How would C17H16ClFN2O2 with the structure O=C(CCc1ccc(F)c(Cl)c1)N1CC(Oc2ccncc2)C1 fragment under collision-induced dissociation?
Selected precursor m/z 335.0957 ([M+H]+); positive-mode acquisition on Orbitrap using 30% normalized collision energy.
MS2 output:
strong (>30%): 56.0494 [C3H6N+] 96.0443 [C5H6NO+]
medium (5-30%): 143.0059 [C7H5ClF+] 240.0590 [C12H12ClFNO+]
weak (<5%): 57.0334 [C3H5O+] 184.0325 [C9H8ClFN+] 335.0961 [C17H17ClFN2O2+]
